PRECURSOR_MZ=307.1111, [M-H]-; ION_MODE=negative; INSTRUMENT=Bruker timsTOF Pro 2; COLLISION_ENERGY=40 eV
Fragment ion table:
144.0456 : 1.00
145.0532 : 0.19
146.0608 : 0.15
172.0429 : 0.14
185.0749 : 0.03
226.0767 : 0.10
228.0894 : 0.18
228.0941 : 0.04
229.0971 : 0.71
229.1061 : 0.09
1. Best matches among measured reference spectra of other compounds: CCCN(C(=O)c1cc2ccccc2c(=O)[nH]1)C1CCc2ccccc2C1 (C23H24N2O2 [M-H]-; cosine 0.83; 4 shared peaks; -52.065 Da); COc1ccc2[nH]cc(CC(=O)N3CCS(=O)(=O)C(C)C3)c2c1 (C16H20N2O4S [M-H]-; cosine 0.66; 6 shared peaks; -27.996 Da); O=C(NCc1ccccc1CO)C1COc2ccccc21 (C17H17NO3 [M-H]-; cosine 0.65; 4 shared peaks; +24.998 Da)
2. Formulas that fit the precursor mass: C15H20N2O3S (-3.5 ppm), C10H18ClFN6O2 (+6.5 ppm), C9H18FN6O3P (+7.1 ppm), C16H18F2N2S (+8.1 ppm), C11H19F2N4O2P (-9.7 ppm); 45 CHNOPSFCl formulas within 10 ppm
3. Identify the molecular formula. C15H20N2O3S
4. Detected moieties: amide; methoxy; benzene ring; indole
5. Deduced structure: c1(OC)ccc2[nH]cc(CC(=O)NC(C)CS(C)=O)c2c1
